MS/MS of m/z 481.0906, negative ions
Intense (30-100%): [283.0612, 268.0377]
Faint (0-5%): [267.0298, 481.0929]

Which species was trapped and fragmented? [M+Cl]-
Provide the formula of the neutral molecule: C22H22O10
Class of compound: Flavonoids
Canonical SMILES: COc1c(OC2OC(CO)C(O)C(O)C2O)cc2oc(-c3ccccc3)cc(=O)c2c1O
What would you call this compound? Oroxylin 7-O-glucoside
Which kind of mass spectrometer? Orbitrap ID-X
Collision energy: NCE 15/20/60 merged
